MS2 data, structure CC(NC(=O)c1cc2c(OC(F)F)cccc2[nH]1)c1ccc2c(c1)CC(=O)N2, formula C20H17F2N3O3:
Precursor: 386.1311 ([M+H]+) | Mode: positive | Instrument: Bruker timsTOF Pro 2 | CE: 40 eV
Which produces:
117.0738 4
132.0812 33 C9H10N+
142.0656 4 C10H8N+
160.0763 100
175.0868 5 C10H11N2O+
184.0587 5 C9H8F2NO+
205.0852 4
210.0367 18 C10H6F2NO2+
220.0957 4
227.0580 4
247.1232 11 C17H15N2+
248.1252 7
262.1361 4
273.1004 4 C18H13N2O+
274.1092 5 C18H14N2O+
301.0995 9
Ion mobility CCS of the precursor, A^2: 285.5
